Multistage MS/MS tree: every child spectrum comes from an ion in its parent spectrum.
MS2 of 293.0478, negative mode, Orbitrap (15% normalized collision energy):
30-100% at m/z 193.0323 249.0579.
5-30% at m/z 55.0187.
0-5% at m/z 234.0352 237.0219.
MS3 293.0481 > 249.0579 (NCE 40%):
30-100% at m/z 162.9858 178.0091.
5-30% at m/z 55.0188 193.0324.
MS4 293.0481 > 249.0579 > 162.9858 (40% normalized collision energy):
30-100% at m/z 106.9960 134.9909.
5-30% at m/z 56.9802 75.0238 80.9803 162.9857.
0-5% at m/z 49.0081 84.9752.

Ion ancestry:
C14H13O5S- -(CO2)-> C13H13O3S-
{"adduct": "[M-H]-", "formula": "C14H14O5S", "smiles": "COc1cc2cc(C(=O)CCC(=O)O)sc2cc1OC", "name": "MSA-2"}
